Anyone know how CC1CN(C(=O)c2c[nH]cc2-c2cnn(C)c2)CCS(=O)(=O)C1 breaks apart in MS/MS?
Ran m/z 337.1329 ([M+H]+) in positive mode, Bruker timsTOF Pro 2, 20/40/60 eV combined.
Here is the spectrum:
174.0669[100] = C9H8N3O+
159.0434[14]
133.0402[13] = C7H5N2O+
337.1337[7] = C15H21N4O3S+
119.0609[6] = C7H7N2+
146.0717[4] = C8H8N3+
105.0452[2] = C6H5N2+
